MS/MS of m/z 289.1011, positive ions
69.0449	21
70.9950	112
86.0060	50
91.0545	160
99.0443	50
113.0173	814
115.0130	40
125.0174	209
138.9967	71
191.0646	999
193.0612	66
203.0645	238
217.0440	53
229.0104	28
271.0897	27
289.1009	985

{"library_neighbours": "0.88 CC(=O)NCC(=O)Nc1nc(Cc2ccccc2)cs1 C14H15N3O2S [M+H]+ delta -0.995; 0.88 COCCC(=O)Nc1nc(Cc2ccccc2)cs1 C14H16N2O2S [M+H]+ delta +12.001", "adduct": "[M+H]+", "formula": "C15H16N2O2S", "name": "N-(4-benzyl-1,3-thiazol-2-yl)oxolane-3-carboxamide", "smiles": "O=C(Nc1nc(Cc2ccccc2)cs1)C1CCOC1", "instrument": "Bruker timsTOF Pro 2", "collision_energy": "20/40/60 eV combined", "ccs": "166.5"}
